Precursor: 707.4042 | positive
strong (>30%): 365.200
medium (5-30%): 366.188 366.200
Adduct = [2M+Na]+
Formula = C16H30N4O2S
Instrument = Bruker timsTOF Pro 2
Collision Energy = 20 eV
Ccs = 267.2
